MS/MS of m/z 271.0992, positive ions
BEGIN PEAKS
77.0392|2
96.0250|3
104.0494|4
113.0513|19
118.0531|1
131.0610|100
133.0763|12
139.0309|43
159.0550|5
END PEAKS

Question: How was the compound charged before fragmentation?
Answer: [M+H]+
Question: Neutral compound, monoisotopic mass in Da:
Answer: 270.0917
Question: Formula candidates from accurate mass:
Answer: C8H19ClN4O2S (+0.7 ppm), C14H11FN4O (+0.9 ppm), C11H12F2N4O2 (-3.4 ppm), C13H15FO5 (+5.8 ppm), C7H8F2N10 (+6.6 ppm); 27 CHNOPSFCl formulas within 10 ppm
Question: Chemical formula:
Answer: C14H11FN4O
Question: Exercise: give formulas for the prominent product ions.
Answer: 139.0309 C6H4FN2O+; 133.0763 C8H9N2+; 113.0513 C5H6FN2+
Question: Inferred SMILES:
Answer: O=C(Cc1c[nH]c2ncccc12)Nc1cncc(F)c1
Question: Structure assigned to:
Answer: N-(5-fluoropyridin-3-yl)-2-{1H-pyrrolo[2,3-b]pyridin-3-yl}acetamide
Question: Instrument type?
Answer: Bruker timsTOF Pro 2
Question: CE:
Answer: 40 eV
Question: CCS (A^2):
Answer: 169.3
